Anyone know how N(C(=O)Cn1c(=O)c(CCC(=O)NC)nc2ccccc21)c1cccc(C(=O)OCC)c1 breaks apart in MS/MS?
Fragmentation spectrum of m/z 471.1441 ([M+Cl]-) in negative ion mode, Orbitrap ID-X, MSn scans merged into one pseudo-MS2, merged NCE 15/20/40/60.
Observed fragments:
91.0427=5%, 164.0717=6%, 172.0642=26%, 187.0876=100%, 199.0513=3%, 230.0934=5%, 244.1085=5%, 435.1671=19%
